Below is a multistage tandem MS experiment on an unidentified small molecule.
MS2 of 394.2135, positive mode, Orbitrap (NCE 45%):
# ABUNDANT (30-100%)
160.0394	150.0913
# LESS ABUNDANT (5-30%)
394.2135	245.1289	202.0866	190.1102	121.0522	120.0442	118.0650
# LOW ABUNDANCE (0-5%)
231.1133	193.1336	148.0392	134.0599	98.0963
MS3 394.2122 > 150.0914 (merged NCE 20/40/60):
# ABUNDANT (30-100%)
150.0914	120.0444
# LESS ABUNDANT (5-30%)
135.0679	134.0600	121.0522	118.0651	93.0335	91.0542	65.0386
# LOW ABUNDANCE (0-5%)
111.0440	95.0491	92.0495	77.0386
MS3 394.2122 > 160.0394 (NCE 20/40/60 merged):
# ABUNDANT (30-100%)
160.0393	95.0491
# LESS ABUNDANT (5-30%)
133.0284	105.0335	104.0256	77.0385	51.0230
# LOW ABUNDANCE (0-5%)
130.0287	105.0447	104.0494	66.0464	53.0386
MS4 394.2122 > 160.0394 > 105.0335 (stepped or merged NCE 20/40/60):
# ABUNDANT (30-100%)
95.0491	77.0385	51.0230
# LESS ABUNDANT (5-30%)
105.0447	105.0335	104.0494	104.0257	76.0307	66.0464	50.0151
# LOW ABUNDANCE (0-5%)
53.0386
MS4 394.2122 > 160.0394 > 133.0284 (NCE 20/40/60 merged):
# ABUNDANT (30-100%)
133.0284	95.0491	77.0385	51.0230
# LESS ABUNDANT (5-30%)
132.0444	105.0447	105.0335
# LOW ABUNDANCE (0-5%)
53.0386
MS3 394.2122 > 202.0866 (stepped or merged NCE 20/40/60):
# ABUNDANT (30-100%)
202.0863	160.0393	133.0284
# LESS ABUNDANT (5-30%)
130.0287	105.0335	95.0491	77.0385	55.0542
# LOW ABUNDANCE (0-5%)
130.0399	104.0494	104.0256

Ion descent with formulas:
C23H28N3O3+ -(C14H16N2O2)-> C9H12NO+
C23H28N3O3+ -(C14H22N2O)-> C9H6NO2+ -(C2HNO)-> C7H5O+
C23H28N3O3+ -(C14H22N2O)-> C9H6NO2+ -(CHN)-> C8H5O2+
C23H28N3O3+ -(C11H16N2O)-> C12H12NO2+
Question: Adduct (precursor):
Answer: [M+H]+
Question: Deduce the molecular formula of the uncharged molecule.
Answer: C23H27N3O3
Question: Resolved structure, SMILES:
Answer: COc1ccccc1N1CCN(CCCCN2C(=O)c3ccccc3C2=O)CC1
